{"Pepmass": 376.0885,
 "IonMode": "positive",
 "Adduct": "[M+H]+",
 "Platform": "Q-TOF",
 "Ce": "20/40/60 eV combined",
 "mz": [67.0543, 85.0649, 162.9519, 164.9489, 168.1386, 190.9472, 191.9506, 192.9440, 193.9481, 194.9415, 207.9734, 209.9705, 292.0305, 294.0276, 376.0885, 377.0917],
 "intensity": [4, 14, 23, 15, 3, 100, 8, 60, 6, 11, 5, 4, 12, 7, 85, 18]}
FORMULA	C17H20Cl2FNO3
SMILES	O=C(c1cc(F)c(Cl)cc1Cl)N(CC1CCCO1)CC1CCCO1
